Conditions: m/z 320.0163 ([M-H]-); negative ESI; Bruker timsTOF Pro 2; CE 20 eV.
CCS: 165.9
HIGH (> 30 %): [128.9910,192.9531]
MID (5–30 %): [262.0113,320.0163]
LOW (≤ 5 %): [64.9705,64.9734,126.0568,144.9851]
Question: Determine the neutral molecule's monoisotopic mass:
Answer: 321.0238
Question: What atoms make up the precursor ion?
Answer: C12H12ClFNO4S-
Question: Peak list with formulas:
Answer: 262.0113 C10H10ClFNO2S-; 192.9531 C6H3ClFO2S-; 128.9910 C6H3ClF-
Question: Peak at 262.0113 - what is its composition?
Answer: C10H10ClFNO2S-
Question: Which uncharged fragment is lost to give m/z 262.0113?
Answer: C2H2O2
Question: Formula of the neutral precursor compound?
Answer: C12H13ClFNO4S
Question: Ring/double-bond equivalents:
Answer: 6
Question: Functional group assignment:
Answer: carboxylic acid; sulfonamide; benzene ring; aryl fluoride; aryl chloride
Question: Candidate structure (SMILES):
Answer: O=C(O)CN(CC1CC1)S(=O)(=O)c1cc(F)ccc1Cl
